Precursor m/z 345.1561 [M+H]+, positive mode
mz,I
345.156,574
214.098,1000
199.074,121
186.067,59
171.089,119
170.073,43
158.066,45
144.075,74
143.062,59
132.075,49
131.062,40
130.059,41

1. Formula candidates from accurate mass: C17H20N4O4 (+1.1 ppm), C13H25FO9 (+1.6 ppm), C14H26F2O5S (+5.6 ppm), C8H19F3N10S (+6.2 ppm), C15H30Cl2O4 (-9.6 ppm); 62 CHNOPSFCl formulas within 10 ppm
2. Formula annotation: C17H20N4O4
3. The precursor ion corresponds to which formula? C17H21N4O4+
4. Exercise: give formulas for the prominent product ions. 214.098 C12H12N3O+, 186.067 C10H8N3O+, 170.073 C10H8N3+, 143.062 C9H7N2+
5. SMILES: CCc1c(NC(=O)N2CCOC(C(=O)O)C2)cnn1-c1ccccc1
6. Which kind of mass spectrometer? Bruker timsTOF Pro 2
7. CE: 20/40/60 eV combined
8. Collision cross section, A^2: 181.7
